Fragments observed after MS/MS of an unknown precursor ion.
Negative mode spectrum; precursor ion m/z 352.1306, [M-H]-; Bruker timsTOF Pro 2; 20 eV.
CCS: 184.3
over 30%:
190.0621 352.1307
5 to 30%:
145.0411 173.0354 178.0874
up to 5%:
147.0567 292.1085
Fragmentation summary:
292.1085 C17H14N3O2-, 190.0621 C9H8N3O2-, 178.0874 C10H12NO2-, 173.0354 C9H5N2O2-, 145.0411 C8H5N2O-
What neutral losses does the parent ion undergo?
C2H4O2 (acetic acid) to 292.1085
State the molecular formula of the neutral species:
C19H19N3O4
Substructure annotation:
carboxylic acid; amide; benzene ring; imidazole
What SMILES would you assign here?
C(CC(=O)O)(NC(=O)Cn1c(=O)[nH]c2ccccc21)c1ccc(C)cc1
